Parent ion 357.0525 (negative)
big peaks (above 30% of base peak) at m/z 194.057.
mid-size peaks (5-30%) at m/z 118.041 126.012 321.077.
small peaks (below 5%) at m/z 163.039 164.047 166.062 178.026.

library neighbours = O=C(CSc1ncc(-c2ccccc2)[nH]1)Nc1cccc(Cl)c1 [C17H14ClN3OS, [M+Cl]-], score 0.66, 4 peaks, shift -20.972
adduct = [M+Cl]-
neutral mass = 322.0833
candidate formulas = C12H17ClF2N4S (+0.1 ppm), C14H15ClN4O3 (-0.5 ppm), C17H13F3O3 (+4.4 ppm); 43 CHNOPSFCl formulas within 5 ppm
formula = C14H15ClN4O3
fragments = 321.077 C14H14ClN4O3-; 194.057 C8H8N3O3-; 118.041 C6H4N3-
name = 2-[2-AMINO-4-(METHOXYMETHYL)-6-OXO-1,6-DIHYDROPYRIMIDIN-1-YL]-N-(4-CHLOROPHENYL)ACETAMIDE
smiles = COCc1cc(=O)n(CC(=O)Nc2ccc(Cl)cc2)c(N)n1
instrument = Orbitrap ID-X
collision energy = merged NCE 15/20/60
